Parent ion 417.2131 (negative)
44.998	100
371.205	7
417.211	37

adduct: [M+HCOO]-
candidate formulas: C15H28F4N4O2 (+0.2 ppm), C19H32O7 (+0.3 ppm), C17H32ClF3N2O (-1.7 ppm), C13H33N4O6P (+3.0 ppm); 26 CHNOPSFCl formulas within 5 ppm
formula: C19H32O7
fragments: 44.998 CHO2-
class: Lipids and lipid-like molecules / Prenol lipids
np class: Terpenoids > Apocarotenoids > Megastigmanes
groups: ketone, alcohol, glycoside
smiles: CC1CC(OC2OC(CO)C(O)C(O)C2O)CC(C)(C)C1C=CC(C)=O
instrument: Orbitrap ID-X
collision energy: 15% (normalized)
